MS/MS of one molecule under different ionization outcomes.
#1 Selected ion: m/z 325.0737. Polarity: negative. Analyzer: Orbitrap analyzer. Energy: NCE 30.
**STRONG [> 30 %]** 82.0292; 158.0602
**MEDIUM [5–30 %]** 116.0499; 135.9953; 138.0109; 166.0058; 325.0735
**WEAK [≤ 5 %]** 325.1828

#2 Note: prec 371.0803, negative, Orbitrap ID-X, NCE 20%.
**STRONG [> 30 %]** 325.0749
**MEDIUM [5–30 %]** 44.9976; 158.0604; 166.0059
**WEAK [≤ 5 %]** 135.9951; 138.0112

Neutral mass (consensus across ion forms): 326.0810 from 325.0737 as [M-H]-, 326.0821 from 371.0803 as [M+HCOO]-
Identify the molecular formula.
C18H15ClN2O2
Identify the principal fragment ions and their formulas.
from the [M-H]- precursor, 166.0058 C8H5ClNO-, 158.0602 C10H8NO-, 138.0109 C7H5ClN-, 116.0499 C8H6N-, 82.0292 C4H4NO-
Write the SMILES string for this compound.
Cc1onc(-c2ccccc2)c1C(=O)NCc1ccc(Cl)cc1
Identified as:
N-(4-chlorobenzyl)-5-methyl-3-phenyl-4-isoxazolecarboxamide
